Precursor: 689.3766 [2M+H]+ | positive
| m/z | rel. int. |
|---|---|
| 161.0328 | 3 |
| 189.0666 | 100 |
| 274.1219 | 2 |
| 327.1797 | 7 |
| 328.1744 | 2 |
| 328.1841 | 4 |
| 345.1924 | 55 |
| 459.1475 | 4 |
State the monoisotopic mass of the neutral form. 344.1848. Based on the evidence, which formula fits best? C18H24N4O3. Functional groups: amide; lactam; benzene ring; imidazole. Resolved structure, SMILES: CCOc1nc2cc(C(=O)NC3C(=O)NCC3(CC)CC)ccc2[nH]1. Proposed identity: N-(4,4-diethyl-2-oxopyrrolidin-3-yl)-2-ethoxy-1H-1,3-benzodiazole-5-carboxamide. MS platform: Bruker timsTOF Pro 2. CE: 40 eV. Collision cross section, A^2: 260.1.
